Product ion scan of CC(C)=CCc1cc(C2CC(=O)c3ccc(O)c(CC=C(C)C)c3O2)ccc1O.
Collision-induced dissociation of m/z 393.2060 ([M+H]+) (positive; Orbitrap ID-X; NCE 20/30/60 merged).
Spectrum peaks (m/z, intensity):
Large (above 30% of base peak): 149.023, 167.034, 337.144 | Medium (5-30%): 65.038, 131.012, 151.039, 177.055, 195.080, 203.070, 205.086, 213.091, 393.206
